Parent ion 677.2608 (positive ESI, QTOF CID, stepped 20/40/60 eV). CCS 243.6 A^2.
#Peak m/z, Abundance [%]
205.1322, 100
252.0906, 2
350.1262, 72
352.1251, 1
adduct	[2M+Na]+
neutral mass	327.1365
fragments	205.1322 C10H18N2NaO+
formula	C13H21N5O3S
rdbe	6
smiles	CC(=O)N(CC1CCCN1S(=O)(=O)c1cnnn1C)C1CC1
